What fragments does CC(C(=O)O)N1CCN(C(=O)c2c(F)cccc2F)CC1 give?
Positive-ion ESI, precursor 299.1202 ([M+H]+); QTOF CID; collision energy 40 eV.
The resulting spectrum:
picco 113.0200 int. 0.06 [C6H3F2+];
picco 141.0152 int. 1.00 [C7H3F2O+];
picco 184.0573 int. 0.05 [C9H8F2NO+];
picco 210.0734 int. 0.20 [C11H10F2NO+];
picco 253.1142 int. 0.05 [C13H15F2N2O+];
picco 256.0784 int. 0.02 [C12H12F2NO3+]
CCS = 167.3
